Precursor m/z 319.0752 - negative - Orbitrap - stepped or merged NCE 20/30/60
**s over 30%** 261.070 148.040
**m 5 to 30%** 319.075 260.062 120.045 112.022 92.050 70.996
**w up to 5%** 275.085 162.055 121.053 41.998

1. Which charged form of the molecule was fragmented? [M-H]-
2. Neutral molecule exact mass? 320.0831
3. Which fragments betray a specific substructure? 41.998 = cyanate
4. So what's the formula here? C15H16N2O4S
5. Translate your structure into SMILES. Cc1nc(C)c(C(=O)Nc2ccc(OCC(=O)O)cc2C)s1
